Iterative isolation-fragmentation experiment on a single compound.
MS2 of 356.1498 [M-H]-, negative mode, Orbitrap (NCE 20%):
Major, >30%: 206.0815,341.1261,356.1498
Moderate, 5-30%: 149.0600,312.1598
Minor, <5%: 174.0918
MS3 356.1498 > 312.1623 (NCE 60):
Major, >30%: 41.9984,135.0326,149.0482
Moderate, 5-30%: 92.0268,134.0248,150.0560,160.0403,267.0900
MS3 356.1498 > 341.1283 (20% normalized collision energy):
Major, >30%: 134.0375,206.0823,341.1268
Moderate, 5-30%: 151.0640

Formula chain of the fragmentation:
C20H22NO5- -(CO2)-> C19H22NO3-
C20H22NO5- -(CH3)-> C19H19NO5-
- Give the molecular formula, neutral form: C20H23NO5
- Can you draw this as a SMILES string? COc1ccc(OC)c(C(C)NC(=O)CCc2ccc(C(=O)O)cc2)c1
